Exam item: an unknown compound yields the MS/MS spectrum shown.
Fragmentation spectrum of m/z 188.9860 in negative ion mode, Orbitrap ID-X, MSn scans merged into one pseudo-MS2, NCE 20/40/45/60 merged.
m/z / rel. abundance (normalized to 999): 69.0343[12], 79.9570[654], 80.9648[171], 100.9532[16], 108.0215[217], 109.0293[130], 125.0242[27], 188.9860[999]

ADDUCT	[M-H]-
NEUTRAL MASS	189.9936
PRECURSOR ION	C6H5O5S-
FRAGMENTS	109.0293 C6H5O2-, 108.0215 C6H4O2-, 80.9648 HO3S-, 79.9570 O3S-
NEUTRAL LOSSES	O3S (sulfur trioxide) to 109.0293
DIAGNOSTIC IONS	79.9570 = SO3 radical anion
FORMULA	C6H6O5S
RDBE	4
CLASS	Benzenesulfonic acids and derivatives
GROUPS	phenol, sulfonic acid, benzene ring
SMILES	O=S(=O)(O)c1cc(O)ccc1O
NAME	2,5-Dihydroxybenzenesulfonic Acid
